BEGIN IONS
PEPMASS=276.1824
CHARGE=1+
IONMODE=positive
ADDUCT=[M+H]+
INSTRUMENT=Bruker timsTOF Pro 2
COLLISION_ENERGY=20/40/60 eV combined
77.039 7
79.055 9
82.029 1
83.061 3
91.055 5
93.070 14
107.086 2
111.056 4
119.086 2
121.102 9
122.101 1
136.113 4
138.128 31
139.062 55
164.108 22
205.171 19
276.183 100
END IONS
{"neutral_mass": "275.1746", "candidate_formulas": "C14H21N5O (+1.9 ppm), C14H29NS2 (+3.6 ppm), C13H26ClN3O (-4.8 ppm), C9H21F4N5 (+6.6 ppm), C13H25NO5 (+6.7 ppm); 7 CHNOPSFCl formulas within 10 ppm", "formula": "C14H21N5O", "fragments": "164.108 C10H14NO+, 139.062 C5H7N4O+, 138.128 C9H16N+, 93.070 C7H9+, 79.055 C6H7+", "rdbe": "7", "smiles": "Cc1c(NC(=O)N2CC3C4CCC(C4)C3C2)nnn1C"}
